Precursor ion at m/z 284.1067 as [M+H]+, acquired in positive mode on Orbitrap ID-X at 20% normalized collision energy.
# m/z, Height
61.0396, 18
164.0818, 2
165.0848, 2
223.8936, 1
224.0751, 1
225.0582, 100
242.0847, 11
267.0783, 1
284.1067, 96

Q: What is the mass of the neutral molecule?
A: 283.0991
Q: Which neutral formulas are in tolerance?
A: C12H14F5NO (-0.5 ppm), C12H17N3O3S (+1.3 ppm), C7H18ClN7OS (+4.3 ppm), C13H10FN7 (+4.4 ppm), C9H15F6NO2 (-4.5 ppm); 15 CHNOPSFCl formulas within 5 ppm
Q: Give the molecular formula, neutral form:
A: C12H17N3O3S
Q: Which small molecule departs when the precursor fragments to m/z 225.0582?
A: CH5N3
Q: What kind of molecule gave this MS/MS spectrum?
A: Monoterpenoids
Q: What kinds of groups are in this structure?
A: sulfone, guanidine, benzene ring
Q: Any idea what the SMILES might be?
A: CC(C)c1ccc(C(=O)N=C(N)N)cc1S(C)(=O)=O
Q: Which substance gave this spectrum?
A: N-carbamimidoyl-3-methylsulfonyl-4-propan-2-ylbenzamide
